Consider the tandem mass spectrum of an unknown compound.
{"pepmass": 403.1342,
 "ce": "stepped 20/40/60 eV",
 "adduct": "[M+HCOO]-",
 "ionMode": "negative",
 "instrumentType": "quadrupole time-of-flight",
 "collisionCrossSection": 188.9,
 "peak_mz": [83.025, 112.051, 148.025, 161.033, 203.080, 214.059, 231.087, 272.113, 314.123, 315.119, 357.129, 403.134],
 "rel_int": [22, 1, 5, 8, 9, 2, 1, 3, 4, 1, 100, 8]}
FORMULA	C14H17F3N6O2
SMILES	Cc1nc(CNC(=O)NCC2CCc3nc(C(F)(F)F)cn3C2)no1
